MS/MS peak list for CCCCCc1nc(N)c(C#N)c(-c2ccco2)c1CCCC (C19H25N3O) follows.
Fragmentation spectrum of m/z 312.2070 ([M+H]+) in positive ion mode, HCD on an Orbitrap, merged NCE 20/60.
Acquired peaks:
171.0791 2
172.0869 3
184.0870 7
198.1025 10
212.0820 12
212.1184 2
213.0898 4
226.0977 17
240.1133 14
312.2070 100
